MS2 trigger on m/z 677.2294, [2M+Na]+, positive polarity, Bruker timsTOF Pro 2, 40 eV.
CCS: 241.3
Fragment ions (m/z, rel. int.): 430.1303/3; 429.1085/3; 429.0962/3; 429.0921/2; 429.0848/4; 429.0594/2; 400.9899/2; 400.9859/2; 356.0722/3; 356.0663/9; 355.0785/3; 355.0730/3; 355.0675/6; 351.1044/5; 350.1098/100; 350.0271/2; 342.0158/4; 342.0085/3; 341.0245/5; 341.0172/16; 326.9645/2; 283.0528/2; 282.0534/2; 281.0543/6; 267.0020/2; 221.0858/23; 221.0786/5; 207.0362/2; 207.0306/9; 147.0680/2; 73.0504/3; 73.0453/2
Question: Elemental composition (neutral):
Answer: C15H16F3N3O2
Question: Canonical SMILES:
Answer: N1(c2ccc(C#N)cc2C(F)(F)F)CCCC(O)(CC(N)=O)C1
